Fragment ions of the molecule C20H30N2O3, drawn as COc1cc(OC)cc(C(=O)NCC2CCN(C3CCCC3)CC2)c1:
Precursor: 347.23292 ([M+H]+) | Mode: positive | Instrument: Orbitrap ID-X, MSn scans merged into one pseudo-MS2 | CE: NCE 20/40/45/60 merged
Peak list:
strong (>30%): 51.02289 [C4H3+] 79.01773 [C5H3O+] 98.09630 [C6H12N+] 107.01265 122.03611 [C7H6O2+] 166.15897 [C11H20N+]
medium (5-30%): 77.03848 [C6H5+] 95.04906 [C6H7O+] 137.05961 [C8H9O2+] 155.07009 165.05453 [C9H9O3+] 347.23273 [C20H31N2O3+]
